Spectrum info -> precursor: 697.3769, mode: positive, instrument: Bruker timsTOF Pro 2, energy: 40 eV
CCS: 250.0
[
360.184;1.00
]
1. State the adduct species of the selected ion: [2M+Na]+
2. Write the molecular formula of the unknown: C16H27N5OS
